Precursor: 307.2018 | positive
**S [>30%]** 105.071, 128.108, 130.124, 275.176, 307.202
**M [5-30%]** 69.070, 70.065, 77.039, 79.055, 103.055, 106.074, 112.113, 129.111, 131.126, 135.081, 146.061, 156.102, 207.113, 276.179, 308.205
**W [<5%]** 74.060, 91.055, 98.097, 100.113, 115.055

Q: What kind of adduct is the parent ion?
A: [M+H]+
Q: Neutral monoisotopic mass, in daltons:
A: 306.1943
Q: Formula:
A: C17H26N2O3
Q: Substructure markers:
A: 77.039 = phenyl
Q: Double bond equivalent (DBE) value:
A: 6
Q: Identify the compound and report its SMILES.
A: CCC1(C)CN(C(=O)NCc2cccc(COC)c2)CCO1
Q: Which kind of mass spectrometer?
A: Bruker timsTOF Pro 2
Q: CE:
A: stepped 20/40/60 eV
Q: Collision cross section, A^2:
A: 176.1
